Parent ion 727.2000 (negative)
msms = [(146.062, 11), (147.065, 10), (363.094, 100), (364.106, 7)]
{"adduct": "[2M-H]-", "formula": "C18H15F3N2O3", "smiles": "O=C1CC(C(=O)NCc2ccc(OC(F)(F)F)cc2)c2ccccc2N1", "name": "2-oxo-N-{[4-(trifluoromethoxy)phenyl]methyl}-1,2,3,4-tetrahydroquinoline-4-carboxamide", "instrument": "Bruker timsTOF Pro 2", "collision_energy": "40 eV", "ccs": "255.2"}
